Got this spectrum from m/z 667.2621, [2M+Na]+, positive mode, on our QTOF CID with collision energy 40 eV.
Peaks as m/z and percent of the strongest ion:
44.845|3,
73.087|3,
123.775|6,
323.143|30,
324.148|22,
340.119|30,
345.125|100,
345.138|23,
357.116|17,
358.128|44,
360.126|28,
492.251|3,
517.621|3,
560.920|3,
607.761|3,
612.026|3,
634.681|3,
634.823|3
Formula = C16H22N2O3S
Groups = amide; sulfonamide; benzene ring; pyrrolidine
Smiles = O=C(CCN1CCCS1(=O)=O)N1CCCC1c1ccccc1
Name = 2-[3-oxo-3-(2-phenylpyrrolidin-1-yl)propyl]-1lambda6,2-thiazolidine-1,1-dione
